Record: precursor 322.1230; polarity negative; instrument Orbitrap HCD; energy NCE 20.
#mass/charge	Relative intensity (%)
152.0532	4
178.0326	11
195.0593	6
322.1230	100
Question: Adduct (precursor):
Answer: [M-H]-
Question: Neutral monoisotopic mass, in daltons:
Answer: 323.1304
Question: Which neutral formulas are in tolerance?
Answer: C15H21N3O3S (-0.3 ppm), C13H15F2N7O (-1.0 ppm), C18H17F4N (+1.7 ppm); 18 CHNOPSFCl formulas within 5 ppm
Question: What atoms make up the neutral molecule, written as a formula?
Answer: C15H21N3O3S
Question: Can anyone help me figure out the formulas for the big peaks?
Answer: 195.0593 C9H11N2OS-, 178.0326 C9H8NOS-, 152.0532 C8H10NS-
Question: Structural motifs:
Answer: amide; tertiary amine; morpholine; thiophene
Question: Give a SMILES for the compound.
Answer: NC(=O)c1c(NC(=O)CN2CCOCC2)sc2c1CCCC2
